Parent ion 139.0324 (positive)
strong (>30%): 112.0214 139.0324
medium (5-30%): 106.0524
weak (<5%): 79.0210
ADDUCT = [M+H]+
FORMULA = C6H6N2S
NAME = Thioisonicotinamide
SMILES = NC(=S)c1ccncc1
INSTRUMENT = Orbitrap ID-X
COLLISION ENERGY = NCE 20%
